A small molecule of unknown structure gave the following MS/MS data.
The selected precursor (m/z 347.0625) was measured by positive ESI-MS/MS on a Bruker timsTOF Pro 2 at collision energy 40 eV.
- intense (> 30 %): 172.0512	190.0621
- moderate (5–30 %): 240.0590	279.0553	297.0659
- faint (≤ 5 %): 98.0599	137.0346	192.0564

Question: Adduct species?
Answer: [M+H]+
Question: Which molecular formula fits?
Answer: C12H12F2N4O4S
Question: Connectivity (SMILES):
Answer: O(c1cc(-c2noc(C3CCN(C)S3(=O)=O)n2)ccn1)C(F)F
